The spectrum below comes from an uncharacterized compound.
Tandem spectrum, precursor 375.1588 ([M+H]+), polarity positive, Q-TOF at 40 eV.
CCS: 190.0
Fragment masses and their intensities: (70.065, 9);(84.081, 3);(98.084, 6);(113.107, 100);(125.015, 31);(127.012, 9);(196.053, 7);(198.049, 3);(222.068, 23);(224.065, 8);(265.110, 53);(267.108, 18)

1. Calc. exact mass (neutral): 374.1510
2. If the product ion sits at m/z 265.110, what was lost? C5H6N2O
3. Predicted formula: C19H23ClN4O2
4. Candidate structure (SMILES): CC(c1nc(C2CC2)no1)N1CCN(C(=O)Cc2ccccc2Cl)CC1
5. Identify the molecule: 2-(2-chlorophenyl)-1-{4-[1-(3-cyclopropyl-1,2,4-oxadiazol-5-yl)ethyl]piperazin-1-yl}ethan-1-one
